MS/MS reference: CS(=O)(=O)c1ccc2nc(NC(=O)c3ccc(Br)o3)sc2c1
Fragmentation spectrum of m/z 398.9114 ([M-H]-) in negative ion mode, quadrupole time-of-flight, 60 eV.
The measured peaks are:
78.9196 100 Br-
132.9988 3 C7H3NS-
148.0113 9 C7H4N2S-
159.0402 3
172.0077 5
184.0110 3
211.9835 2 C8H6NO2S2-
212.0035 2
212.0063 2 C11H4N2OS-
226.9962 3 C8H7N2O2S2-
227.9999 2
319.9395 3
